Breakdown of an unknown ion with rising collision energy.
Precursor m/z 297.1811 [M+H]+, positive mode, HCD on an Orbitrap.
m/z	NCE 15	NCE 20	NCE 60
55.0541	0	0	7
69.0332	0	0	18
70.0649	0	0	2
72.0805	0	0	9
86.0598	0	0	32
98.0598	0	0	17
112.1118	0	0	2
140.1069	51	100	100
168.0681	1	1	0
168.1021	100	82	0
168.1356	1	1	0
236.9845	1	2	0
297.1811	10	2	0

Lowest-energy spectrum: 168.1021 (C9H14NO2+) on top. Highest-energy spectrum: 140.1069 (C8H14NO+) on top.
{"fragments": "168.1021 C9H14NO2+, 140.1069 C8H14NO+, 98.0598 C5H8NO+, 86.0598 C4H8NO+, 69.0332 C4H5O+", "formula": "C15H24N2O4", "smiles": "CC(C)C(C(=O)N1CC2COCC(C1)O2)N1CCCC1=O"}
